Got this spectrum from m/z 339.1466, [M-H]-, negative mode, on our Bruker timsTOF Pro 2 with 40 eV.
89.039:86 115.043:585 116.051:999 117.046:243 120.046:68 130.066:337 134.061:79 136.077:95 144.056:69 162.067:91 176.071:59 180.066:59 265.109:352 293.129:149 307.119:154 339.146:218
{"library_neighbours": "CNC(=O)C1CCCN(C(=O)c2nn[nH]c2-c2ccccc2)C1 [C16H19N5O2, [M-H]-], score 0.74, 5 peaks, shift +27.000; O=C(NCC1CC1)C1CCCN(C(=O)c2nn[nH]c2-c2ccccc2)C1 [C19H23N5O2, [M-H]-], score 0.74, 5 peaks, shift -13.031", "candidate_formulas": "C18H20N4O3 (+1.0 ppm), C14H25FO8 (+1.6 ppm), C15H24ClF3N2O (+2.8 ppm), C17H24O7 (+4.9 ppm); 51 CHNOPSFCl formulas within 10 ppm", "formula": "C18H20N4O3", "smiles": "COC(=O)C1CC12CCN(C(=O)c1nn[nH]c1-c1ccccc1)CC2"}
